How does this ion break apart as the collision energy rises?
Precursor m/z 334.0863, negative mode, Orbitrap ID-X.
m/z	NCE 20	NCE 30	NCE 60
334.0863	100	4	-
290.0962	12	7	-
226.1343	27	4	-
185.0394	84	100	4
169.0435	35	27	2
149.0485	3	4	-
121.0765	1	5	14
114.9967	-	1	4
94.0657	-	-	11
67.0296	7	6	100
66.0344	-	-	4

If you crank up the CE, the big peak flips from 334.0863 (C15H16N3O4S-) to 67.0296 (C3H3N2-).
Which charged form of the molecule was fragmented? [M-H]-
Annotate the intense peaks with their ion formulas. 290.0962 C14H16N3O2S-; 169.0435 C7H9N2OS-; 121.0765 C7H9N2-; 94.0657 C6H8N-; 67.0296 C3H3N2-
Which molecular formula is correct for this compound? C15H17N3O4S
Structure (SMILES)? CN(c1ccc(C(=O)O)cc1)S(=O)(=O)c1ccnn1C1CCC1
